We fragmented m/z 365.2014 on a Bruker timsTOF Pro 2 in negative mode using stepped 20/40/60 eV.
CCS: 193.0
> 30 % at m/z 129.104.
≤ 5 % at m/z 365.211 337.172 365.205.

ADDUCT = [M-H]-
FORMULA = C18H30N4O2S
FRAGMENTS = 129.104 C6H13N2O-
RDBE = 6
SMILES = CCNC(=O)CN(CC)C(=O)NCC1CCCN(Cc2cccs2)C1
